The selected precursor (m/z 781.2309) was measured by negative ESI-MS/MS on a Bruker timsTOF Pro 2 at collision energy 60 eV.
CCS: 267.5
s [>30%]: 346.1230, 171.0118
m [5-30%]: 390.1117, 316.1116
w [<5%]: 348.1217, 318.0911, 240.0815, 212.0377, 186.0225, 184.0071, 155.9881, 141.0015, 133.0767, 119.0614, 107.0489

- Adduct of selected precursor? [2M-H]-
- Neutral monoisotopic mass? 391.1202
- Determine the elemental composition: C18H21N3O5S
- Structure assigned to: 2-{[4-(4-methoxybenzenesulfonyl)piperazin-1-yl]methyl}pyridine-3-carboxylic acid
- 2D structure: COc1ccc(S(=O)(=O)N2CCN(Cc3ncccc3C(=O)O)CC2)cc1
